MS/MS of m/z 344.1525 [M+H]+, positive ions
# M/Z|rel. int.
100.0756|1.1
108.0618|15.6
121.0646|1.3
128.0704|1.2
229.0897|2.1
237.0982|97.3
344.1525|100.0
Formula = C14H19F2N5O3
Fragments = 237.0982 C10H13N4O3+; 108.0618 C4H8F2N+
Groups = amide, urea, morpholine, pyrrolidine, pyrazole
Smiles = n1cc(NC(=O)N2CCC(F)(F)C2)cn1CC(=O)N1CCOCC1
Instrument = Orbitrap ID-X
Collision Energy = NCE 20%
